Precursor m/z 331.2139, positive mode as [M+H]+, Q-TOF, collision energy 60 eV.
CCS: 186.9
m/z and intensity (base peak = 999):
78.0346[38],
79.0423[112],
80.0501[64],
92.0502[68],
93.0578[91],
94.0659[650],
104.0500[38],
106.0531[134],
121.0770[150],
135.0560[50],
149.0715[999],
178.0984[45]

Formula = C18H26N4O2
Smiles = CN(C)c1ccc(C(=O)N2CCCC(C(=O)NCC3CC3)C2)cn1
Name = N-(cyclopropylmethyl)-1-[6-(dimethylamino)pyridine-3-carbonyl]piperidine-3-carboxamide
